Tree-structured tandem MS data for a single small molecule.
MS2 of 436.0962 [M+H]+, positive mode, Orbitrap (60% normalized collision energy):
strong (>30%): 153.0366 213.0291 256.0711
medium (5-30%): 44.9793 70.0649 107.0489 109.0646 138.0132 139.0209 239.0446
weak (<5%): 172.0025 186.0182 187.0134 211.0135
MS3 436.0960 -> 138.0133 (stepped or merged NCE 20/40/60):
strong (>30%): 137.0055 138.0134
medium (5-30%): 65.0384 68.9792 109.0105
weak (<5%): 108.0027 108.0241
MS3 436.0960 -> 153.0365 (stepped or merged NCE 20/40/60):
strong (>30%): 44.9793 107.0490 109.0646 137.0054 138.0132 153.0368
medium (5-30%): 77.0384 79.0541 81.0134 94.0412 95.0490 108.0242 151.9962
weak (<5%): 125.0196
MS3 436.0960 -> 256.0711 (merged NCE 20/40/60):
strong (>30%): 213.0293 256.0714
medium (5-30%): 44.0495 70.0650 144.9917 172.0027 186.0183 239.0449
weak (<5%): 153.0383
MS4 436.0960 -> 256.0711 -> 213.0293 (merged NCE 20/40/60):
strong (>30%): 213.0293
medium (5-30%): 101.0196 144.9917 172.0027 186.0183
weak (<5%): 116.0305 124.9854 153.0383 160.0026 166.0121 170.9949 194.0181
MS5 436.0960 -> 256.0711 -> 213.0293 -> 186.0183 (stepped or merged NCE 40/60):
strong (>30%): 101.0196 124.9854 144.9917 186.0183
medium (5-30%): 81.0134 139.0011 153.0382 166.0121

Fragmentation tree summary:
C20H20F2N3O2S2+ -(C12H11F2N3OS)-> C8H9OS+
C20H20F2N3O2S2+ -(C9H8O2S)-> C11H12F2N3S+ -(C2H5N)-> C9H7F2N2S+ -(CHN)-> C8H6F2NS+
formula: C20H19F2N3O2S2
smiles: COc1ccc(SCC(=O)N2CCN(c3nc4c(F)cc(F)cc4s3)CC2)cc1
